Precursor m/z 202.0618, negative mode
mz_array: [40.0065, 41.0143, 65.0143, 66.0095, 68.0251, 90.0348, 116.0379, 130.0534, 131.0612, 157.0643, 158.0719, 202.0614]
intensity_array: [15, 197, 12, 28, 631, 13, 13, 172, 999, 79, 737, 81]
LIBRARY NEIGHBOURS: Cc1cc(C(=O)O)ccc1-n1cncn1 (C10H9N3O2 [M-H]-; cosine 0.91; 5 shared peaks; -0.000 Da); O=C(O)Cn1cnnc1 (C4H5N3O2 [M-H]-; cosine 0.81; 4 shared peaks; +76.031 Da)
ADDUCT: [M-H]-
FORMULA: C10H9N3O2
PRECURSOR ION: C10H8N3O2-
FRAGMENTS: 158.0719 C9H8N3-, 157.0643 C9H7N3-, 68.0251 C2H2N3-
RDBE: 8
NAME: 2-methyl-4-(1H-1,2,4-triazol-1-yl)benzoic acid
SMILES: Cc1cc(-n2cncn2)ccc1C(=O)O
INSTRUMENT: Orbitrap ID-X, MSn scans merged into one pseudo-MS2
COLLISION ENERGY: NCE 20/30/40/60 merged
